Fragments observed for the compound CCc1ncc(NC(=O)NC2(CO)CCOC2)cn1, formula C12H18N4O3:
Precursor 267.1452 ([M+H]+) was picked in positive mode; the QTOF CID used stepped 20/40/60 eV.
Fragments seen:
95.061 , 4 | 97.077 , 4 | 109.064 , 7 | 118.087 , 8 | 124.087 , 21 |
135.043 , 11 | 150.067 , 100 | 267.146 , 19
